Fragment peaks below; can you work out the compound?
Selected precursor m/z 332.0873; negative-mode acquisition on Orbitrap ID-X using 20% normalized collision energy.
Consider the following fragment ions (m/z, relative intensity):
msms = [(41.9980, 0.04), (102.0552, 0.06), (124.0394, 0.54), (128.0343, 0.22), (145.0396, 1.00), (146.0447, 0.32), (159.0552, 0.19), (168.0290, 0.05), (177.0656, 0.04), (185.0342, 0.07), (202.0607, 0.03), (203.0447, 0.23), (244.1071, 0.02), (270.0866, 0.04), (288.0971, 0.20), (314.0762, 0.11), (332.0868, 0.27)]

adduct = [M-H]-
formula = C15H15N3O6
groups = carboxylic acid, amide, benzene ring, pyrimidine
smiles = O=C(O)CCC(NC(=O)Cn1cnc2ccccc2c1=O)C(=O)O
